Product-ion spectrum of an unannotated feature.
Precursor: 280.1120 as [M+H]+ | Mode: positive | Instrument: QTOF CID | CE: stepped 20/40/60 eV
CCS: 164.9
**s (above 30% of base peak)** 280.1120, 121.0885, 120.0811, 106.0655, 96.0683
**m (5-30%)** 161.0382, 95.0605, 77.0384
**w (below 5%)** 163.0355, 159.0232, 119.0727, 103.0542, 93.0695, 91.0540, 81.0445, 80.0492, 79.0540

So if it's [M+H]+, the molecule itself is 280.1120 - 1.0073 = 279.1047 Da.
formula_candidates=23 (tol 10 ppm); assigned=C13H17N3O2S; error=+2.1 ppm; rdbe=7
Peak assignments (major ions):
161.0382 C5H9N2O2S+, loss of C8H9N
121.0885 C8H11N+, loss of C5H7N2O2S
120.0811 C8H10N+, loss of C5H8N2O2S
106.0655 C7H8N+, loss of C6H10N2O2S
96.0683 C5H8N2+, loss of C8H10NO2S
Substructure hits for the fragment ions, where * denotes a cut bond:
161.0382 *S(=O)(=O)c1c(C)n[nH]c1C
121.0885 *Nc1ccc(C)cc1C
120.0811 *Nc1ccc(C)cc1C
96.0683 *c1c(C)n[nH]c1C
Annotated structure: N-(2,4-dimethylphenyl)-3,5-dimethyl-1H-pyrazole-4-sulfonamide (C13H17N3O2S), c1(C)[nH]nc(C)c1S(=O)(=O)Nc1ccc(C)cc1C
